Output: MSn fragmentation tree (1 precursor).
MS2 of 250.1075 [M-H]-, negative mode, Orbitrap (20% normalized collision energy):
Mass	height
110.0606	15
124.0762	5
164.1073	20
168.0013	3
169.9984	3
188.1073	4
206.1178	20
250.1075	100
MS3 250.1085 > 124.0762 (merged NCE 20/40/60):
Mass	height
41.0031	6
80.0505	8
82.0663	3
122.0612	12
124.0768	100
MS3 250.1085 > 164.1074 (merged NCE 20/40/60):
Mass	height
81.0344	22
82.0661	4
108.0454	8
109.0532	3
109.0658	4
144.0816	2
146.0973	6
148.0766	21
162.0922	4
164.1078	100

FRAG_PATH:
C13H16NO4- -(C6H6O3)-> C7H10NO-
C13H16NO4- -(C3H2O3)-> C10H14NO-
Formula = C13H17NO4
Smiles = Cc1cc(C)c(C(=O)N2CCCCC2C(=O)O)o1
